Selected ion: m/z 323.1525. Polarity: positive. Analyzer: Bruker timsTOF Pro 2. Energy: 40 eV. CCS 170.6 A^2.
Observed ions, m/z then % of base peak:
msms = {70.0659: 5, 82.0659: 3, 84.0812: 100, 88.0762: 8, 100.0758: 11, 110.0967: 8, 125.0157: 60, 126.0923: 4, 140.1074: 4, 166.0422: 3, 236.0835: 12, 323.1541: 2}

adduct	[M+H]+
formula	C17H23ClN2O2
groups	amide; alcohol; tertiary amine; benzene ring; piperidine; pyrrolidine; aryl chloride
name	2-(4-chlorophenyl)-1-[4-(3-hydroxypyrrolidin-1-yl)piperidin-1-yl]ethan-1-one
smiles	O=C(Cc1ccc(Cl)cc1)N1CCC(N2CCC(O)C2)CC1
